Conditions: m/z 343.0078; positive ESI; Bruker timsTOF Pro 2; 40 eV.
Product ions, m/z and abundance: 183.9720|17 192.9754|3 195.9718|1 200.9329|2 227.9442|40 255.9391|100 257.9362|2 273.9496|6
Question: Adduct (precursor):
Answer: [M+H]+
Question: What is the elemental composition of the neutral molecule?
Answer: C14H12Cl2N2O2S
Question: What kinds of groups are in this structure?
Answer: amide, benzene ring, morpholine, thiazole, aryl chloride
Question: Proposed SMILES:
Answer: s1cc(C(=O)N2CCOCC2)nc1-c1ccc(Cl)cc1Cl
